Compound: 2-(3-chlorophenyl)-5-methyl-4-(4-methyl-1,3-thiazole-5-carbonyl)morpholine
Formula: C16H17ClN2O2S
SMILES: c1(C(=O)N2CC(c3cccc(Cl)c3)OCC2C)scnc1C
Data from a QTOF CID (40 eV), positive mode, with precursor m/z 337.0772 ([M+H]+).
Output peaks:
strong (>30%): 126.001 [C5H4NOS+] 337.078 [C16H18ClN2O2S+]
medium (5-30%): 84.044 [C4H6NO+] 98.006 [C4H4NS+] 100.022 [C4H6NS+] 154.043 [C8H9ClN+] 162.011 [C9H5ClN+] 180.022 [C9H7ClNO+]
Ion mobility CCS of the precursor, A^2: 170.9
